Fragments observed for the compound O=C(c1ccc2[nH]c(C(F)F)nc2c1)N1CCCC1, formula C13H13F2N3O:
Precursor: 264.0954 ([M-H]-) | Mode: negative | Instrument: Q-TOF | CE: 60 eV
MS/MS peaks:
146.0284|100; 127.0298|71; 166.0352|47; 194.0361|26; 141.0451|9; 139.0314|7; 169.0401|7; 100.0195|6; 139.0171|4; 128.0391|4; 168.0184|4; 139.0286|4; 126.0220|4; 196.0519|2; 139.0344|2
